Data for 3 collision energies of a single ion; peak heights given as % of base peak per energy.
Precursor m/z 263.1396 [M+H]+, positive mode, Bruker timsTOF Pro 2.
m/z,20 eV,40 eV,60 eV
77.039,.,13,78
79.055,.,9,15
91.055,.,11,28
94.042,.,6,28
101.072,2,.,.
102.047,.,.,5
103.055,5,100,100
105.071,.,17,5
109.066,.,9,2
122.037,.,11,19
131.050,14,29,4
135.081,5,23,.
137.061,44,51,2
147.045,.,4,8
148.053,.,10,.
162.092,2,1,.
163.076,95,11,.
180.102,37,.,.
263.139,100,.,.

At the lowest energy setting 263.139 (C14H19N2O3+) is the base peak; at the highest, 103.055 (C8H7+) is.
Question: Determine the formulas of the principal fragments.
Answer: 180.102 C10H14NO2+, 163.076 C10H11O2+, 137.061 C8H9O2+, 135.081 C9H11O+, 131.050 C9H7O+, 122.037 C7H6O2+, 105.071 C8H9+, 103.055 C8H7+
Question: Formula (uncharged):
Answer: C14H18N2O3
Question: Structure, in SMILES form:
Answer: c1ccc2c(c1OC)OCC(NC(=O)NCC=C)C2
